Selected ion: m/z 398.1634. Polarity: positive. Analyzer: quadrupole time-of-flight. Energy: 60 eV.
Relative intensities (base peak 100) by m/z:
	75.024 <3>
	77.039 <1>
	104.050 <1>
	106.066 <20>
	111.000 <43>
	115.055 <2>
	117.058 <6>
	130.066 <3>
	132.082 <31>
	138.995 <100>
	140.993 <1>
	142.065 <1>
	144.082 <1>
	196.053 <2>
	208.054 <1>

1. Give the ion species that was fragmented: [M+H]+
2. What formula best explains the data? C22H24ClN3O2
3. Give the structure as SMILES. c1cc(C(=O)N2CCCN(C3CCc4ccccc4NC3=O)CC2)ccc1Cl
